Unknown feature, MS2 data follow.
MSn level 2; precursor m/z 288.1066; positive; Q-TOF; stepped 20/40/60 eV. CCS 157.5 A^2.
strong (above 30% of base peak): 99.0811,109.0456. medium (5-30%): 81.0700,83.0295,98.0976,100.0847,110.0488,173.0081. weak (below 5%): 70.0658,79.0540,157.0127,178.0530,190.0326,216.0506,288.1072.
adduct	[M+H]+
formula	C13H18FNO3S
smiles	Cc1cc(F)ccc1S(=O)(=O)NC(C)C1CCCO1
name	4-fluoro-2-methyl-N-[1-(oxolan-2-yl)ethyl]benzene-1-sulfonamide
